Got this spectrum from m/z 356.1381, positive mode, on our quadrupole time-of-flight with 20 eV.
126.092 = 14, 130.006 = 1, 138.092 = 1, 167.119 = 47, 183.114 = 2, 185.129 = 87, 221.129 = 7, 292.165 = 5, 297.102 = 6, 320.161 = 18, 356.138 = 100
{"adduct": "[M+H]+", "candidate_formulas": "C16H22ClN3O4 (+2.6 ppm), C19H18FN3O3 (-6.7 ppm), C10H22F4N3O4P (+6.8 ppm), C7H21ClF3N9S (+7.6 ppm); 72 CHNOPSFCl formulas within 10 ppm", "formula": "C16H22ClN3O4", "fragments": "320.161 C16H22N3O4+, 221.129 C12H17N2O2+, 185.129 C9H17N2O2+, 167.119 C9H15N2O+, 126.092 C7H12NO+", "smiles": "CNC(=O)C12CCOCC1CN(C(=O)CCc1c(C)noc1Cl)C2"}
